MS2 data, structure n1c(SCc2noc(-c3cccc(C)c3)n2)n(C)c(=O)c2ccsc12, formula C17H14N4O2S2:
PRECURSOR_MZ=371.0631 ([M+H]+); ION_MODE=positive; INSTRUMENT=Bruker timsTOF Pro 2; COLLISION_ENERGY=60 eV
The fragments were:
{91.0546, 100} (C7H7+) / {110.0064, 9} / {118.0657, 82} / {119.0496, 31} / {135.9852, 10} (C6H2NOS+) / {138.0013, 11} / {165.0122, 32} (C7H5N2OS+) / {167.9578, 23} (C6H2NOS2+)
